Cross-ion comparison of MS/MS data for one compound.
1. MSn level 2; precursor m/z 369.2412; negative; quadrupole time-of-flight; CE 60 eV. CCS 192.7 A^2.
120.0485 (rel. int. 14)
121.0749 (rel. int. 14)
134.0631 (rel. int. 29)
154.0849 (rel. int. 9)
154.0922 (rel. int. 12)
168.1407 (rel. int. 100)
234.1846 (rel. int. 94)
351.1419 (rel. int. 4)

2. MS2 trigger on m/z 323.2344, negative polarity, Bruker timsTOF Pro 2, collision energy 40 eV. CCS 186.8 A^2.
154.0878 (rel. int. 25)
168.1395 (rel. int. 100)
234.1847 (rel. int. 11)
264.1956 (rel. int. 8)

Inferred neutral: 324.2430 from 369.2412 as [M+HCOO]-; 324.2417 from 323.2344 as [M-H]-
formula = C18H32N2O3
fragments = from the [M+HCOO]- precursor, 168.1407 C10H18NO-, 134.0631 C8H8NO-
smiles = O1CCC(C(CC(N)=O)NC(=O)CC2CCCC(C)(C)C2)CC1
name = 3-[2-(3,3-dimethylcyclohexyl)acetamido]-3-(oxan-4-yl)propanamide
